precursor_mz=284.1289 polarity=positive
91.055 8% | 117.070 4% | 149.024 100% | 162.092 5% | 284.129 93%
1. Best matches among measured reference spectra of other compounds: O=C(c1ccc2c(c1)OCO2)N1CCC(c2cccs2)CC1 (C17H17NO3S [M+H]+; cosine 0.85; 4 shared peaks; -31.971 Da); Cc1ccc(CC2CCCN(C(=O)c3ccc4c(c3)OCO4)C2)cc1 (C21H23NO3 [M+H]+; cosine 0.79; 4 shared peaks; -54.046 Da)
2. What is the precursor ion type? [M+H]+
3. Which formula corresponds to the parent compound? C17H17NO3
4. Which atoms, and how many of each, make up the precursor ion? C17H18NO3+
5. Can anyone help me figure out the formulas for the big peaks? 162.092 C10H12NO+, 149.024 C8H5O3+, 117.070 C9H9+, 91.055 C7H7+
6. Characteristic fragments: 91.055 = benzyl/tropylium
7. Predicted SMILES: O=C(NCCCc1ccccc1)c1ccc2c(c1)OCO2
8. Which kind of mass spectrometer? Bruker timsTOF Pro 2
9. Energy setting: 20 eV
